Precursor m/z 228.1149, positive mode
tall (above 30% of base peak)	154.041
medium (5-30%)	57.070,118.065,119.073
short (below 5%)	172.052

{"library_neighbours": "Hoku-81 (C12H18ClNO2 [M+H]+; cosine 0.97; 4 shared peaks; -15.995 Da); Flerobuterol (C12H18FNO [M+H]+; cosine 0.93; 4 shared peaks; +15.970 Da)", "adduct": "[M+H]+", "candidate_formulas": "C12H18ClNO (-0.3 ppm), C7H15F2N3O3 (-2.3 ppm), C10H14FN3O2 (+2.7 ppm), C8H19FNO3P (-4.6 ppm); 5 CHNOPSFCl formulas within 5 ppm", "formula": "C12H18ClNO", "precursor_ion": "C12H19ClNO+", "diagnostic_ions": "57.070 = butyl cation", "class": "Benzene and substituted derivatives / Halobenzenes", "smiles": "C(O)(CNC(C)(C)C)c1ccccc1Cl", "instrument": "Orbitrap ID-X", "collision_energy": "NCE 30"}
